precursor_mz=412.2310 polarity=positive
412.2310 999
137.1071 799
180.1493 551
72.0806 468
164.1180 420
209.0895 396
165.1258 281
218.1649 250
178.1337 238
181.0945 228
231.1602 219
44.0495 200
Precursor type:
[M+H]+
What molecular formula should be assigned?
C20H28F3N5O
Determine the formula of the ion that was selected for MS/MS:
C20H29F3N5O+
Which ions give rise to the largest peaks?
209.0895 C8H12F3N2O+; 180.1493 C10H18N3+; 164.1180 C9H14N3+; 137.1071 C8H13N2+; 72.0806 C4H10N+
Structural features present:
lactam, tertiary amine, pyrrolidine, trifluoromethyl
Predicted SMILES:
CC(C)(C)c1ccc(N2CC3CN(C4CCN(CC(F)(F)F)C4=O)CC3C2)nn1
Instrument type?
Orbitrap ID-X
Which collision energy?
NCE 60
